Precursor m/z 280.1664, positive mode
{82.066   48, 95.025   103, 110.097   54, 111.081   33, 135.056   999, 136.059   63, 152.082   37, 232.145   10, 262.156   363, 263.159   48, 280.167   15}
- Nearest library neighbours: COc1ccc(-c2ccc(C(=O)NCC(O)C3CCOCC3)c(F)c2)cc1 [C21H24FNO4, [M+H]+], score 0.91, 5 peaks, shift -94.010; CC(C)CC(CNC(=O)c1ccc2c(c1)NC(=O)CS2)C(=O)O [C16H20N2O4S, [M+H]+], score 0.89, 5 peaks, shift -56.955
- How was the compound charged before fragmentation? [M+H]+
- How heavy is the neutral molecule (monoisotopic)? 279.1583
- Which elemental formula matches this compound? C14H21N3O3
- Parent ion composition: C14H22N3O3+
- NEUTRAL_LOSSES: H2O (water) to 262.156
- Structure, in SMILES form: O=C(NCCC1(O)CCCOC1)c1cnn(C2CC2)c1
- MS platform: Bruker timsTOF Pro 2
- Collision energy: stepped 20/40/60 eV
- CCS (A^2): 168.9
